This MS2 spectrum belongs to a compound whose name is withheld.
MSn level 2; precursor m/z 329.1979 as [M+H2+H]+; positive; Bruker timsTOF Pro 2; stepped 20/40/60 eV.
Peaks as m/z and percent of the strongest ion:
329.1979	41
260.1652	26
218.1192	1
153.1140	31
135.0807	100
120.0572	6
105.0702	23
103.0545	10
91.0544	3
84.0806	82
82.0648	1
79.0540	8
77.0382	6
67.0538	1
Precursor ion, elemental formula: C18H25N4O2+. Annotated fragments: 135.0807 C9H11O+; 84.0806 C5H10N+; 79.0540 C6H7+. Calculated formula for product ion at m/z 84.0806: C5H10N+. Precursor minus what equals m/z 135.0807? C9H14N4O. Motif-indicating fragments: 77.0382 = phenyl. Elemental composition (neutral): C18H22N4O2. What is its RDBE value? 10. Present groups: amide; benzene ring; pyrazole. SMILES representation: O=C(NC1(C(=O)NCC2CC2)CCCC1)c1cccc2cn[nH]c12. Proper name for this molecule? N-{1-[(cyclopropylmethyl)carbamoyl]cyclopentyl}-1H-indazole-7-carboxamide.
